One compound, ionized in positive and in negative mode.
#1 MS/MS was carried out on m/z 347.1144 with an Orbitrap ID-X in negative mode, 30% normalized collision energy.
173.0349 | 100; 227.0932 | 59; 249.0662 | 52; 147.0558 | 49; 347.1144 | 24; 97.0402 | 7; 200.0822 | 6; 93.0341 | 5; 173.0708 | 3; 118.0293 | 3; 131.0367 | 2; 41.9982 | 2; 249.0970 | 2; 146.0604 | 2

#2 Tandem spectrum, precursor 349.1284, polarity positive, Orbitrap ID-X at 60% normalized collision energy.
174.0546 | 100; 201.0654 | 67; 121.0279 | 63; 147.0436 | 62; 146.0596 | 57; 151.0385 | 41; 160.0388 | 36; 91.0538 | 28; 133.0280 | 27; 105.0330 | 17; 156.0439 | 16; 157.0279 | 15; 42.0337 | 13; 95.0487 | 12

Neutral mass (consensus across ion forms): 348.1217 from 347.1144 as [M-H]-; 348.1211 from 349.1284 as [M+H]+
FORMULA: C19H16N4O3
FRAGMENTS: from the [M-H]- precursor, 249.0662 C15H9N2O2-; 200.0822 C11H10N3O-; 173.0349 C9H5N2O2-; 147.0558 C8H7N2O-; 97.0402 C4H5N2O-
SMILES: Cn1cc(Oc2ccccc2C(=O)Nc2ccc3c(c2)CC(=O)N3)cn1
